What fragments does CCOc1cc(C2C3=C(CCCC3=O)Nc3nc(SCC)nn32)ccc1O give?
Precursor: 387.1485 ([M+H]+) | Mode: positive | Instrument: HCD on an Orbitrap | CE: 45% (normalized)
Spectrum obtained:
{(145.054) 13 | (173.060) 8 | (189.077) 100 | (201.091) 15 | (221.049) 19 | (249.080) 88 | (345.138) 5 | (387.148) 6}
